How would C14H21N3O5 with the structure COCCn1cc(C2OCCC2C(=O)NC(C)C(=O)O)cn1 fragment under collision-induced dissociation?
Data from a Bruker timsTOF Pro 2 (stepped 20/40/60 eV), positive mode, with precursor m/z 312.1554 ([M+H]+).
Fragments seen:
[127.0871, 625];[147.0918, 208];[165.1027, 168];[179.1176, 270];[186.0764, 763];[197.1289, 999];[223.1078, 312];[312.1554, 665]
